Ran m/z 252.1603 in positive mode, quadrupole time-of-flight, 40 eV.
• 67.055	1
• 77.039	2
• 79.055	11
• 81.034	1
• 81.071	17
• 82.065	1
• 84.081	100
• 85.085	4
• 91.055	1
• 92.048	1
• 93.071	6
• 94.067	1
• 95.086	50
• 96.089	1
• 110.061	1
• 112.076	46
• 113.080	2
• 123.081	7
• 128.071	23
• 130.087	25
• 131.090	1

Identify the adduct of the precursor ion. [M+H]+. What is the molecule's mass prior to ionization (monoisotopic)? 251.1521. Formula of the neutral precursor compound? C14H21NO3. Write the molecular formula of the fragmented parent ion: C14H22NO3+. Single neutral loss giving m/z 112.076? C8H12O2. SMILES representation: O=C(O)C1CCCN(C(=O)CC2=CCCCC2)C1.
